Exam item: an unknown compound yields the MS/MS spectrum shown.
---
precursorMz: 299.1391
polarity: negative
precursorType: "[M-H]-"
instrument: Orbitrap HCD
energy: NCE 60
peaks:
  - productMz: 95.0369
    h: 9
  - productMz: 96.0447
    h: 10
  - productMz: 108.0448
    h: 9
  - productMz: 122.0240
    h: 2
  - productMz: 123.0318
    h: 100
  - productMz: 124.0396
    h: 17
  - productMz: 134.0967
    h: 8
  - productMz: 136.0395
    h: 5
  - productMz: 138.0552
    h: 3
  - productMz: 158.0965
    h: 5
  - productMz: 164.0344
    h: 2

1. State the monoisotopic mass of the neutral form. 300.1474
2. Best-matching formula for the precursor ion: C17H19N2O3-
3. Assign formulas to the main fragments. 124.0396 C6H6NO2-, 123.0318 C6H5NO2-, 96.0447 C5H6NO-
4. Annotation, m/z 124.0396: C6H6NO2-
5. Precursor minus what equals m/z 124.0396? C11H13NO
6. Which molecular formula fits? C17H20N2O3
7. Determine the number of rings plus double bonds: 9
8. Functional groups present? amide; benzene ring; pyridine
9. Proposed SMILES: CC(C)c1ccc(NC(=O)COc2c(C)[nH]ccc2=O)cc1
